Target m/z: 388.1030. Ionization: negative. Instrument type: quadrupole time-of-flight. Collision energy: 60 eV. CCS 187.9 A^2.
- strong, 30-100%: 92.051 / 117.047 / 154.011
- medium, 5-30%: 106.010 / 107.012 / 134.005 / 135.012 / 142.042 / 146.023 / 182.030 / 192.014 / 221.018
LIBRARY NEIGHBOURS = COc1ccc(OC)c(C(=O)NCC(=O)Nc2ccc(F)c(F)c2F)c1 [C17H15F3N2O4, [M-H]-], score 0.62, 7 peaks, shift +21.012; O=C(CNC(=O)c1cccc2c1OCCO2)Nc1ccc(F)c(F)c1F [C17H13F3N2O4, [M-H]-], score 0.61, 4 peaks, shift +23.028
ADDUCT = [M-H]-
FORMULA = C18H14F3N5O2
GROUPS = amide; benzene ring; aryl fluoride
SMILES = c1ccccc1-n1ncc(C(=O)N(C)CC(=O)Nc2ccc(F)c(F)c2F)n1
